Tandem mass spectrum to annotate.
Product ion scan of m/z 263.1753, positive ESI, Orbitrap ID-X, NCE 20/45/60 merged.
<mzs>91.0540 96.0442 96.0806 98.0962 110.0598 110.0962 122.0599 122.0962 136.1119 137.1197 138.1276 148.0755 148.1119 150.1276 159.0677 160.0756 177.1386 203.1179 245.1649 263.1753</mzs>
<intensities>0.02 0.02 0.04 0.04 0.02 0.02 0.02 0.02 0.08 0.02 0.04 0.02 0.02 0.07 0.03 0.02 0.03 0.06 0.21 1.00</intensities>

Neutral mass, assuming [M+H]+: 263.1753 - 1.0073 = 262.1680 Da.
For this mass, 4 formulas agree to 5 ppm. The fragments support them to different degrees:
C15H22N2O2 -0.4 ppm, 100%
C10H23ClN6 +2.9 ppm, 30%
C12H23FN2O3 -4.8 ppm, 20%
Alternative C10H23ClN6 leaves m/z 245.1649 unexplained; C15H22N2O2 annotates it as C15H21N2O+.
Formula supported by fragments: C15H22N2O2, -0.4 ppm, RDBE 6.
Interpretation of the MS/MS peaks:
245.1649 C15H21N2O+, loss of water (H2O)
203.1179 C12H15N2O+, loss of C3H8O
150.1276 C10H16N+, loss of C5H7NO2
138.1276 C9H16N+, loss of C6H7NO2
136.1119 C9H14N+, loss of C6H9NO2
98.0962 C6H12N+, loss of C9H11NO2
96.0806 C6H10N+, loss of C9H13NO2
The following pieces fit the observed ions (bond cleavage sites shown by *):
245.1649 *[N+]12CCCC3CN4C(=O)C=CCC4C(CCC1)C32
The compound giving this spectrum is Oxysophocarpine, C15H22N2O2, SMILES O=C1C=CCC2C3CCC[N+]4([O-])CCCC(CN12)C34.
Compound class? Matrine alkaloids
Natural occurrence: Sophora flavescens, Sophora tonkinensis, Sophora davidii and 4 more
